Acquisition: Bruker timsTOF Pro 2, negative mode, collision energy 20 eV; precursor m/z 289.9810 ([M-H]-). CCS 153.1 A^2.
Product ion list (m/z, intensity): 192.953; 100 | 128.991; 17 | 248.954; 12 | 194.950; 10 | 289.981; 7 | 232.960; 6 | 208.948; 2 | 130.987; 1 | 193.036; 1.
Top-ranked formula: C9H7ClFN3O3S
Present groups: sulfonamide, benzene ring, aryl fluoride, aryl chloride
What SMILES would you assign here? Cc1nonc1NS(=O)(=O)c1ccc(F)cc1Cl
